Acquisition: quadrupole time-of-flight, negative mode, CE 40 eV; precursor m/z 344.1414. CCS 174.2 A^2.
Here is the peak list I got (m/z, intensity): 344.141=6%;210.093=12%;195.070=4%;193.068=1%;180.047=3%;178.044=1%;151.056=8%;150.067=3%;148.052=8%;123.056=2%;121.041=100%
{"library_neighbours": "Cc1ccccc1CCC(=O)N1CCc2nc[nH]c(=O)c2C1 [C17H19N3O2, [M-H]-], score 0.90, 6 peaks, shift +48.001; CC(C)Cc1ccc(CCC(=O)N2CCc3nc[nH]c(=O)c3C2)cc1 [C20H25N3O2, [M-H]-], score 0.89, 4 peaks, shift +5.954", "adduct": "[M-H]-", "neutral_mass": "345.1489", "formula": "C18H20FN3O3", "smiles": "COc1ccc(CC(C)C(=O)N2CCc3nc[nH]c(=O)c3C2)cc1F"}
